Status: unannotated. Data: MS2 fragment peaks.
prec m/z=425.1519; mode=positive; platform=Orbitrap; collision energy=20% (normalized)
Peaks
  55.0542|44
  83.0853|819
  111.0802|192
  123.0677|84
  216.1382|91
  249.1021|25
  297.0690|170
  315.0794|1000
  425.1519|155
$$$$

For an [M+H]+ ion, the uncharged species has mass 425.1519 - 1.0073 = 424.1446 Da.
Candidates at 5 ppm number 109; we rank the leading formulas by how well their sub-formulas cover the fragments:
C17H25N6O3PS -0.1 ppm, 100%
C11H24F3N6O6P -0.2 ppm, 100%
C23H24N2O4S -2.5 ppm, 100%
Candidate C23H24N2O4S preferred (-2.5 ppm, RDBE 13); candidates such as C17H25N6O3PS achieve the same coverage only with more heteroatom kinds.
Peak-by-peak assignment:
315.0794 C16H15N2O3S+, loss of C7H10O
297.0690 C16H13N2O2S+, loss of C7H12O2
216.1382 C14H18NO+, loss of C9H7NO3S
123.0677 C7H9NO+, loss of C16H16NO3S
111.0802 C7H11O+, loss of C16H14N2O3S
83.0853 C6H11+, loss of C17H14N2O4S
55.0542 C4H7+, loss of C19H18N2O4S
Correct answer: COc1ccc(N(C(=O)C2CCCCC2)S(=O)(=O)c2cccc3cccnc23)cc1 with formula C23H24N2O4S
